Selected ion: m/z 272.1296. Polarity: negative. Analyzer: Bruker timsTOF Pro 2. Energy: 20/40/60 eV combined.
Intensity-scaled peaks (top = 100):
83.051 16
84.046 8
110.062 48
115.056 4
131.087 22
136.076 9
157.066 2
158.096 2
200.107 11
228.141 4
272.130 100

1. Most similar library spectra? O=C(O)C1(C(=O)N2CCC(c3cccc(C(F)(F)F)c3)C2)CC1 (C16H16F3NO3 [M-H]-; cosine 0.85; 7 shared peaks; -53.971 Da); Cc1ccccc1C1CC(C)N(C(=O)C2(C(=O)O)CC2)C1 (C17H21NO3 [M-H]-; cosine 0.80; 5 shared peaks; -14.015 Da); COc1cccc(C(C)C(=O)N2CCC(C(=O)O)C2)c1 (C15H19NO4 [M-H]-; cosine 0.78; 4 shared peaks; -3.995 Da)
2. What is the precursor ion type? [M-H]-
3. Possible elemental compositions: C16H19NO3 (+1.4 ppm), C13H20FNO4 (-2.8 ppm), C10H20N5O2P (+5.2 ppm); 13 CHNOPSFCl formulas within 10 ppm
4. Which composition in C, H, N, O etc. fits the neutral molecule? C16H19NO3
5. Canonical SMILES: Cc1ccccc1C1CCCN1C(=O)C1CC1C(=O)O
